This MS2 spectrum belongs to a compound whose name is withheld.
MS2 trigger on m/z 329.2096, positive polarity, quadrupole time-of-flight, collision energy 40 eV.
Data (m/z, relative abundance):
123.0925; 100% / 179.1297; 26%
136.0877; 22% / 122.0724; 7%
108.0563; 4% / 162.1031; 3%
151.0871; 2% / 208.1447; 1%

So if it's [M+H]+, the molecule itself is 329.2096 - 1.0073 = 328.2023 Da.
Taking C17H24N6O from the 23 candidates at 10 ppm (+3.5 ppm error, RDBE 9).
Taking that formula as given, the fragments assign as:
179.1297 C9H15N4+, loss of C8H10N2O
162.1031 C9H12N3+, loss of C8H13N3O
136.0877 C7H10N3+, loss of C10H15N3O
123.0925 C7H11N2+, loss of C10H14N4O
122.0724 C6H8N3+, loss of C11H17N3O
108.0563 C5H6N3+, loss of C12H19N3O
Substructures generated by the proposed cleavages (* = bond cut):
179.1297 *N1CCCN(c2cccnn2)CC1
162.1031 *CCCN(CC*)c1cccnn1
123.0925 *Cc1c(C)nn(C)c1C
Answer: 1-[4-(pyridazin-3-yl)-1,4-diazepan-1-yl]-2-(1,3,5-trimethyl-1H-pyrazol-4-yl)ethan-1-one; C17H24N6O; Cc1nn(C)c(C)c1CC(=O)N1CCCN(c2cccnn2)CC1
